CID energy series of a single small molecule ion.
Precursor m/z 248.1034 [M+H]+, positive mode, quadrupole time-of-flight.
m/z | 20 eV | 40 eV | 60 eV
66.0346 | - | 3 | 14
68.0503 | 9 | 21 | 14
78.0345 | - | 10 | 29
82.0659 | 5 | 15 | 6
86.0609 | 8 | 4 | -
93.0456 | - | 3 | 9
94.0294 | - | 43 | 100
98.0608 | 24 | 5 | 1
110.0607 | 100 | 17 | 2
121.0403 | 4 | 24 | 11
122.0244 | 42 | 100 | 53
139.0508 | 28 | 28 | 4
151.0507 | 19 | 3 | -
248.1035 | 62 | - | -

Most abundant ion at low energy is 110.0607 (C6H8NO+); at high energy it is 94.0294 (C5H4NO+).
Formula: C12H13N3O3
Smiles: c1nc(O)ccc1C(=O)NCc1c(C)noc1C
